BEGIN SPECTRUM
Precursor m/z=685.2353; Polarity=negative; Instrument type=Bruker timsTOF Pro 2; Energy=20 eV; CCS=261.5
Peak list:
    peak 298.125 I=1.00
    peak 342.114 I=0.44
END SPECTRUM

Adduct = [2M-H]-
Formula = C19H18FNO4
Precursor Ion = C38H35F2N2O8-
Fragments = 342.114 C19H17FNO4-; 298.125 C18H17FNO2-
Groups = carboxylic acid, amide, benzene ring, aryl fluoride
Smiles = O=C(O)Cc1ccc(NC(=O)CC2OCCc3ccccc32)cc1F
